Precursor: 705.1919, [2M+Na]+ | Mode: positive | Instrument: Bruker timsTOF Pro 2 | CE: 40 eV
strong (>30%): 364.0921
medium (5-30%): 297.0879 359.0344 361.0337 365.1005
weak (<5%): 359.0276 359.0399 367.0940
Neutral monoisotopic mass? 341.1012. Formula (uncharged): C17H15N3O5. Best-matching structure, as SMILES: c1cc(OCC(=O)N2c3ccccc3CC2C(N)=O)ccc1[N+](=O)[O-].
